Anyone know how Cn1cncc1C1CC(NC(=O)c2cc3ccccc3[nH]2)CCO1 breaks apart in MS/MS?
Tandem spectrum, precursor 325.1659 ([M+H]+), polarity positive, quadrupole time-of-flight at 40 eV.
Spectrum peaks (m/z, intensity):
> 30 %:
144.045 [C9H6NO+] 182.130 [C9H16N3O+]
5–30 %:
83.050 [C5H7O+] 83.061 [C4H7N2+] 109.077 [C6H9N2+] 135.093 [C8H11N2+] 147.093 [C9H11N2+] 165.104 [C9H13N2O+] 208.109 [C10H14N3O2+]
≤ 5 %:
95.061 [C5H7N2+] 106.066 [C7H8N+] 116.051 [C8H6N+] 137.109 [C8H13N2+] 325.166 [C18H21N4O2+]
